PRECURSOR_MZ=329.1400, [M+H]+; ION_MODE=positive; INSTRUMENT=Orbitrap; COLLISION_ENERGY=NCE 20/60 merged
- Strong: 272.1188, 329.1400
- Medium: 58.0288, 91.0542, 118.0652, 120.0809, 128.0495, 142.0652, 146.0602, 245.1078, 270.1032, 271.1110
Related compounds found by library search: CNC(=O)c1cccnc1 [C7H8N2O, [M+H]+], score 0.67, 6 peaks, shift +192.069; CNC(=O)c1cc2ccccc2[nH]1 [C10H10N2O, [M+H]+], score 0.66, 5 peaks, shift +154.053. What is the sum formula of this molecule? C20H16N4O. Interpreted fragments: 272.1188 C18H14N3+, 270.1032 C18H12N3+, 118.0652 C8H8N+, 58.0288 C2H4NO+. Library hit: AZ32. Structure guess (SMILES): c1cccc(-c2cn3c(-c4ccc(C(=O)NC)cc4)cnc3cn2)c1.
